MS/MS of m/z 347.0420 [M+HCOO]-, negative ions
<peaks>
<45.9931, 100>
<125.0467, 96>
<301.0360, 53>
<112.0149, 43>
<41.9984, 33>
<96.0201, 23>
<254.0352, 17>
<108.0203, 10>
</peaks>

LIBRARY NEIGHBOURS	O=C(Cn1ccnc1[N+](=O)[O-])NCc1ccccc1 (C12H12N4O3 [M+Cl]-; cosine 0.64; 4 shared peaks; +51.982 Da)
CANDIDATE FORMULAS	C8H7F5N4O3 (-0.1 ppm), C7H16FN4O2PS2 (+0.5 ppm), C15H10O7 (+3.8 ppm); 36 CHNOPSFCl formulas within 5 ppm
FORMULA	C8H7F5N4O3
CLASS	Allyl-type 1,3-dipolar organic compounds / Organic nitro compounds
SMILES	O=C(Cn1ccnc1[N+](=O)[O-])NCC(F)(F)C(F)(F)F
NAME	EF-5
INSTRUMENT	Orbitrap ID-X, MSn scans merged into one pseudo-MS2
COLLISION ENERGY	stepped or merged NCE 15/20/40/60
